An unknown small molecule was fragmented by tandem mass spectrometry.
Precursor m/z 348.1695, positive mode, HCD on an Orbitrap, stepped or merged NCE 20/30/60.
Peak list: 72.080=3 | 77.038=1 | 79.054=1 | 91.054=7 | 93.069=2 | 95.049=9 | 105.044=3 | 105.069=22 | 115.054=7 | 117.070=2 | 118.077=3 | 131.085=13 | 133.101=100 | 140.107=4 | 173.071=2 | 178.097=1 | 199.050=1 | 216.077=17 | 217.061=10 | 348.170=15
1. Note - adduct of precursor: [M+H]+
2. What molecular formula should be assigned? C21H21N3O2
3. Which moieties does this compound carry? amide; benzene ring
4. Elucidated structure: Cc1cc(C)cc(C(C)NC(=O)c2ccc(=O)n(-c3ccccc3)n2)c1
